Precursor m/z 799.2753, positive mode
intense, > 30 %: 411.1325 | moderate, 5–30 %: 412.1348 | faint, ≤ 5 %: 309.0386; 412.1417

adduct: [2M+Na]+
formula: C18H23F3N2O2S
fragments: 411.1325 C18H23F3N2NaO2S+
instrument: Bruker timsTOF Pro 2
collision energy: 60 eV
ccs: 262.6
